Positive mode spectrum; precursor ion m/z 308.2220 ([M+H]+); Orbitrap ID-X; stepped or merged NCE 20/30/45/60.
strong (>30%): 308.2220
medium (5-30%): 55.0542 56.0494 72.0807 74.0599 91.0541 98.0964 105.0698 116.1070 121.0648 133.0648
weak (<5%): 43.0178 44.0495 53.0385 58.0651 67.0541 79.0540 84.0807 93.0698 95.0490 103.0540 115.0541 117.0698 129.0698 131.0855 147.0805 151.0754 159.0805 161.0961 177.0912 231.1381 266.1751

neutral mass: 307.2147
precursor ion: C18H30NO3+
fragments: 72.0807 C4H10N+; 56.0494 C3H6N+; 55.0542 C4H7+
diagnostic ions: 91.0541 = benzyl/tropylium
formula: C18H29NO3
rdbe: 5
class: Benzenoids > Phenols > Tyrosols and derivatives
groups: alcohol; secondary amine; benzene ring
smiles: CC(C)NCC(O)COc1ccc(CCOCC2CC2)cc1
name: Levobetaxolol
